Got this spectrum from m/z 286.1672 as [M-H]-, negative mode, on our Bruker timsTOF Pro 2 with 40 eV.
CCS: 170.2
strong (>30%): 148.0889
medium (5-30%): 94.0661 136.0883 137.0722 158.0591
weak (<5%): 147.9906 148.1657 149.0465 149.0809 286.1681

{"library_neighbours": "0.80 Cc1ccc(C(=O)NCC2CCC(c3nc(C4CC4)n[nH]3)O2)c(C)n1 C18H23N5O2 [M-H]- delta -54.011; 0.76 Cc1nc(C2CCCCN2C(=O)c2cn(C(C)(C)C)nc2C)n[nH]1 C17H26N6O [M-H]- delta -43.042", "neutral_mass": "287.1746", "formula": "C15H21N5O", "smiles": "Cc1nc(C2CCCCN2C(=O)c2c(C)ccn2C)n[nH]1"}
